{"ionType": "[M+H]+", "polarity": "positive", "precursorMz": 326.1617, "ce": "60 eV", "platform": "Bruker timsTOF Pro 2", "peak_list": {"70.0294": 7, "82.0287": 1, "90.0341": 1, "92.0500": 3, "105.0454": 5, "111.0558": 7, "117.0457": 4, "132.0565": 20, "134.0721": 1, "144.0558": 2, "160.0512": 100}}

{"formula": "C17H19N5O2", "smiles": "COc1cc(C(=O)Nc2nc3ccccc3n2C(C)(C)C)ncn1"}
